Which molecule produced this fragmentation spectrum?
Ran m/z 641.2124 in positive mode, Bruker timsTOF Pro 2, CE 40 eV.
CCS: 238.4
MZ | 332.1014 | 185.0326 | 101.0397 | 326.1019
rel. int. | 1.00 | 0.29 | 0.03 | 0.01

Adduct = [2M+Na]+
Neutral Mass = 309.1113
Precursor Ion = C34H30N6NaO6+
Fragments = 332.1014 C17H15N3NaO3+
Formula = C17H15N3O3
Rdbe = 12
Groups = carboxylic acid; amide; benzene ring; pyrazole
Smiles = O=C(NC(Cc1ccccc1)C(=O)O)c1n[nH]c2ccccc12
